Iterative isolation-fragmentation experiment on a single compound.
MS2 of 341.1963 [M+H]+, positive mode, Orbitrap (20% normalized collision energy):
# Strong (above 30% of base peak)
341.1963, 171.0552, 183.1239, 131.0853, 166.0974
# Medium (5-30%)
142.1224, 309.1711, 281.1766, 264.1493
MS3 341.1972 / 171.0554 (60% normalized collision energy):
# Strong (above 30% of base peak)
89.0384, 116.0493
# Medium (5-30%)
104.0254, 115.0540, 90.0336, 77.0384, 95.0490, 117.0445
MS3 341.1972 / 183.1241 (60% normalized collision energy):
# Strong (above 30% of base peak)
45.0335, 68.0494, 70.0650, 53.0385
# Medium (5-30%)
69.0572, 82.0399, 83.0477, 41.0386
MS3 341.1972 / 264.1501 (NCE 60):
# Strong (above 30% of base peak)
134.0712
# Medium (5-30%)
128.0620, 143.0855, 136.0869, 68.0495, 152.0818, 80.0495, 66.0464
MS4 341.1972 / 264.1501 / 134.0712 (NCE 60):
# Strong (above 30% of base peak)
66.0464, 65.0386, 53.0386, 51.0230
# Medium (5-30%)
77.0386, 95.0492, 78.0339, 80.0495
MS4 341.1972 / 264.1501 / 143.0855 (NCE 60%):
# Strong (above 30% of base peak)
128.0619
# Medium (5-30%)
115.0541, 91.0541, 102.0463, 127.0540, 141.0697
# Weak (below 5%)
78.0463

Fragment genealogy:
C19H25N4O2+, minus C11H10O gives C8H15N4O+
Elemental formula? C19H24N4O2
Give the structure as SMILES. COCc1nc2n(n1)CCCC2NC(=O)C(c1ccccc1)C1CC1
